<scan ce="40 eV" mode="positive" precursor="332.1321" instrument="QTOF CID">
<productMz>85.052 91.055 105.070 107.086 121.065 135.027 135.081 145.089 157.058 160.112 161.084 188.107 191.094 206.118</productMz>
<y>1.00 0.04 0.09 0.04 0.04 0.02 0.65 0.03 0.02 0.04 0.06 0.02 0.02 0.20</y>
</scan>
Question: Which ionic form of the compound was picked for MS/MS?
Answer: [M+H]+
Question: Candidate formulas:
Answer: C18H19ClFN3 (-1.0 ppm), C18H21NO3S (+1.8 ppm), C16H23F2NS2 (+2.5 ppm), C9H26N5O2PS2 (-5.2 ppm); 57 CHNOPSFCl formulas within 10 ppm
Question: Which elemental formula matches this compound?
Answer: C18H21NO3S
Question: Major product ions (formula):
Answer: 206.118 C12H16NO2+, 161.084 C10H11NO+, 160.112 C11H14N+, 135.081 C9H11O+, 121.065 C8H9O+, 107.086 C8H11+, 105.070 C8H9+, 85.052 C4H7NO+
Question: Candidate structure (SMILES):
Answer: Cc1ccc(C)c(OCC(=O)NCCS(=O)c2ccccc2)c1
